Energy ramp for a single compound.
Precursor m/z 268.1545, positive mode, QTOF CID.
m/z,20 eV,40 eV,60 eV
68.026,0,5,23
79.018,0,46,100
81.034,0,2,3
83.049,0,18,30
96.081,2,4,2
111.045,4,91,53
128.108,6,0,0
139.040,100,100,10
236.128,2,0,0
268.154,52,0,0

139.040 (C7H7O3+) dominates at low energy and 79.018 (C5H3O+) at high energy.
Fragmented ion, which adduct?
[M+H]+
Write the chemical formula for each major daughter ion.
139.040 C7H7O3+, 111.045 C6H7O2+, 83.049 C5H7O+, 79.018 C5H3O+, 68.026 C4H4O+
Which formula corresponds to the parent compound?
C14H21NO4
Tentative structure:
COCC1CCCN(Cc2ccc(C(=O)OC)o2)C1
